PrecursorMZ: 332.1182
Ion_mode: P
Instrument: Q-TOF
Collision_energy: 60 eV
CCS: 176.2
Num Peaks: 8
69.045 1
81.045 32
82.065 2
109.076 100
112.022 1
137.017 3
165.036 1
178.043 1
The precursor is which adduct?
[M+H]+
Top-ranked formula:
C15H17N5O2S
List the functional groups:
ester; pyrazole; thiazole
Elucidated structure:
Cc1nc(-c2cnn(C)c2)sc1C(=O)OCCCn1cccn1
